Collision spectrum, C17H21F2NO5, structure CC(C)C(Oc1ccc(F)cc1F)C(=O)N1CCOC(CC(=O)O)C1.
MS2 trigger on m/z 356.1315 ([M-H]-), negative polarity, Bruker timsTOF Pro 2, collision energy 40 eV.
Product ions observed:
<5% at m/z 89.004, 109.010 [C6H2FO-], 209.057.
5-30% at m/z 181.067 [C10H10FO2-], 211.057 [C11H9F2O2-].
>30% at m/z 129.016 [C6H3F2O-].
CCS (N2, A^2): 180.1
